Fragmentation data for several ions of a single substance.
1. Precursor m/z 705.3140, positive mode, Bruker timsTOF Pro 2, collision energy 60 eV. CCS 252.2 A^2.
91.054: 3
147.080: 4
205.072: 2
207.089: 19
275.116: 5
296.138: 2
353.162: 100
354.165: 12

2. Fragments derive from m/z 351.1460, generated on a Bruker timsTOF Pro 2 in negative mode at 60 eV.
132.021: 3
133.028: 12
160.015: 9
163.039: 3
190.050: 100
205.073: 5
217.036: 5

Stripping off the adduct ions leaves 352.1534 from 705.3140 as [2M+H]+, 352.1533 from 351.1460 as [M-H]-.
{"formula": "C19H20N4O3", "fragments": "from the [M-H]- precursor, 217.036 C9H5N4O3-; 205.073 C9H9N4O2-", "smiles": "C(CCC(=O)Nc1cnc2c(c1)c(=O)n(C)c(=O)n2C)c1ccccc1"}
